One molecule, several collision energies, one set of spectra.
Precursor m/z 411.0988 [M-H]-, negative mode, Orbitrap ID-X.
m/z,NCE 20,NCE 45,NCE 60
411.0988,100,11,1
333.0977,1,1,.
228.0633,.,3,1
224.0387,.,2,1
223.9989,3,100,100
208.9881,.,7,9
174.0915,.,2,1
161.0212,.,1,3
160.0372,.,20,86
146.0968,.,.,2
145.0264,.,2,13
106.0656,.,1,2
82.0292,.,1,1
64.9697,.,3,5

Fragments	145.0264 C7H4F3-
Formula	C19H19F3N2O3S
Smiles	Cc1ccc(N2CC(CNS(=O)(=O)c3cccc(C(F)(F)F)c3)CC2=O)cc1
